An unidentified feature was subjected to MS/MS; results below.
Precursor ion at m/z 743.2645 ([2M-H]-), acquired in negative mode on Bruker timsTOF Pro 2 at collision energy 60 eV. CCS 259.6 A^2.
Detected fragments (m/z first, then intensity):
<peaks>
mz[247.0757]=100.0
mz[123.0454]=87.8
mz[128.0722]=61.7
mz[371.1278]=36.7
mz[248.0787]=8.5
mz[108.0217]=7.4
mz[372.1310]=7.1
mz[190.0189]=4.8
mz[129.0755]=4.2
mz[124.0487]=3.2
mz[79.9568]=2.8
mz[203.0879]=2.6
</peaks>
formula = C16H24N2O6S
smiles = COc1cccc(OC(C)CNS(=O)(=O)N2CCC(C(=O)O)CC2)c1
name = 1-{[2-(3-methoxyphenoxy)propyl]sulfamoyl}piperidine-4-carboxylic acid
